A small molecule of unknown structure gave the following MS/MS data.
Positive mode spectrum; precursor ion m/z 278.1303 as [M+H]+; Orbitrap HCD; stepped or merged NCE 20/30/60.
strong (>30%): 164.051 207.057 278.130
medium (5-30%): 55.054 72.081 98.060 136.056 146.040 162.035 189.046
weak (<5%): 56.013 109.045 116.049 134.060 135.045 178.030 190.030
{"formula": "C14H16FN3O2", "smiles": "O=C1NCCc2c1ccc(NC(=O)N1CCCC1)c2F"}
